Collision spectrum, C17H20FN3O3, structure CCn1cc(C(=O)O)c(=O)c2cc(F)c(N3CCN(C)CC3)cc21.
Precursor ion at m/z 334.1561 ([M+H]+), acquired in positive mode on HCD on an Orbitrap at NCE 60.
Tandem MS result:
58.0647: I = 67 [C3H8N+]
70.0646: I = 31 [C4H8N+]
176.0741: I = 25 [C10H9FN2+]
185.0706: I = 25 [C11H9N2O+]
203.0612: I = 63 [C11H8FN2O+]
204.0690: I = 33 [C11H9FN2O+]
205.0768: I = 100 [C11H10FN2O+]
233.1082: I = 71 [C13H14FN2O+]
